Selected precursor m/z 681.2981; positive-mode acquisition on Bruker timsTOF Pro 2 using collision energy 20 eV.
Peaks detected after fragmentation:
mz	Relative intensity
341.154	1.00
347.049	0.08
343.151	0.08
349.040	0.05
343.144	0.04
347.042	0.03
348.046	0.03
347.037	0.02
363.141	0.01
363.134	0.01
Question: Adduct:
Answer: [2M+H]+
Question: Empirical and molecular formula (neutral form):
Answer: C16H24N2O4S
